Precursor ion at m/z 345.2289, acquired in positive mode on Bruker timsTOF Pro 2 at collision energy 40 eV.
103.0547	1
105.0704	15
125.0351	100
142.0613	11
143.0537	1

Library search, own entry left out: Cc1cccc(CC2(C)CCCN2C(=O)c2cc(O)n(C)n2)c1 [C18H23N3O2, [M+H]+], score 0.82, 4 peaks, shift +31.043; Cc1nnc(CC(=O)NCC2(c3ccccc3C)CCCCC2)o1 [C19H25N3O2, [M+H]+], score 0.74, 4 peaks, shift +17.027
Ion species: [M+H]+
Candidate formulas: C19H28N4O2 (+1.2 ppm), C17H27F3N4 (+8.3 ppm), C16H32N4O2S (-8.6 ppm), C15H24N10 (+9.0 ppm); 23 CHNOPSFCl formulas within 10 ppm
Write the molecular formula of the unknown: C19H28N4O2
What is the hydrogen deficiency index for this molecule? 8
Top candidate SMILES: CCC(CC)(CNC(=O)c1cc(O)n(C)n1)NC(C)c1ccccc1
